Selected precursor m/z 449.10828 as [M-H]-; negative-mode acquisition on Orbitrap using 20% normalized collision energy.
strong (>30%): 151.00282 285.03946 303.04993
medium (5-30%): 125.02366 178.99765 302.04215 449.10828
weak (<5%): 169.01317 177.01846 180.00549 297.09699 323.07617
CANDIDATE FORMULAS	C18H20ClFN8OS (+0.5 ppm), C21H22O11 (-1.5 ppm), C15H26ClF2N2O7P (+4.7 ppm); 169 CHNOPSFCl formulas within 5 ppm
FORMULA	C21H22O11
CLASS	Phenylpropanoids and polyketides > Flavonoids > Flavonoid glycosides
NP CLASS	Shikimates and Phenylpropanoids; Flavonoids
SMILES	CC1OC(OC2C(=O)c3c(O)cc(O)cc3OC2c2ccc(O)c(O)c2)C(O)C(O)C1O
